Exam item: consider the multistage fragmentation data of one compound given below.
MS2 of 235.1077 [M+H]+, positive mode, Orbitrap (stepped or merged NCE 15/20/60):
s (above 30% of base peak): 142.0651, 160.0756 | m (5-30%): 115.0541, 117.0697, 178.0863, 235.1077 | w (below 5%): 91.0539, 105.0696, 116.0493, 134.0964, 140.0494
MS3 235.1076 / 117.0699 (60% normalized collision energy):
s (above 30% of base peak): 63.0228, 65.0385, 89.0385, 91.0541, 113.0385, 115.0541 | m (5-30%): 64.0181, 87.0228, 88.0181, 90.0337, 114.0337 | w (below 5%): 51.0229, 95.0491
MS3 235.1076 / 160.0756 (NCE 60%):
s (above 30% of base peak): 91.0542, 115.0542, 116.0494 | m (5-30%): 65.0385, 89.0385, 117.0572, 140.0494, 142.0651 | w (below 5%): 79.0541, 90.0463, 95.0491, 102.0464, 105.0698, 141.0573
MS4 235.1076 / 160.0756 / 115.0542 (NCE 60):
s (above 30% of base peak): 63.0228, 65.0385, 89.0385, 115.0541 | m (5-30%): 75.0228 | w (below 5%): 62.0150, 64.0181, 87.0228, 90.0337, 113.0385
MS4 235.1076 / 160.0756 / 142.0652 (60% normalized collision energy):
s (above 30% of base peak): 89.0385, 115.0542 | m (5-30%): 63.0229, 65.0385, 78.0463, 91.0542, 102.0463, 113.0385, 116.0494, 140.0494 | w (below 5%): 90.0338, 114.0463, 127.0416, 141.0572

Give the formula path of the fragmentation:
C12H15N2O3+, minus C3H6N2O3 gives C9H9+
C12H15N2O3+, minus C2H5NO2 gives C10H10NO+, minus CH3NO gives C9H7+
C12H15N2O3+, minus C2H5NO2 gives C10H10NO+, minus H2O gives C10H8N+
Which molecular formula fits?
C12H14N2O3
Name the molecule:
2-[(1,2,3,4-tetrahydroisoquinoline-2-carbonyl)amino]acetic acid
Predicted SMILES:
c1cccc2c1CN(C(=O)NCC(=O)O)CC2
